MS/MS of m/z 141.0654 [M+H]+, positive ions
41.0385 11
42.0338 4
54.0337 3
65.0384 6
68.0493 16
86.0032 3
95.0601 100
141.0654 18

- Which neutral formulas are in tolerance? C6H8N2O2 (-3.2 ppm)
- Molecular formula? C6H8N2O2
- Fragment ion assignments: 95.0601 C5H7N2+
- Structure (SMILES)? Cc1cnn(CC(=O)O)c1
- Instrument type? Orbitrap ID-X, MSn scans merged into one pseudo-MS2
- Energy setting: merged NCE 20/30/40/60
